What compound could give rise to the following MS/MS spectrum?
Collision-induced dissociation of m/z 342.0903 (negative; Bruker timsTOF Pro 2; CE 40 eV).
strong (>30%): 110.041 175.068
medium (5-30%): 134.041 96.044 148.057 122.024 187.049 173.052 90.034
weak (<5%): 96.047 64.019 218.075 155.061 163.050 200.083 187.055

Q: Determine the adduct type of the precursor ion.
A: [M-H]-
Q: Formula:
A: C17H14FN3O4
Q: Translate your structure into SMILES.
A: Cc1c(C(=O)NCc2ccc(C(=O)O)o2)cnn1-c1ccc(F)cc1
Q: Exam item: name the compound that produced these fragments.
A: 5-({[1-(4-fluorophenyl)-5-methyl-1H-pyrazol-4-yl]formamido}methyl)furan-2-carboxylic acid
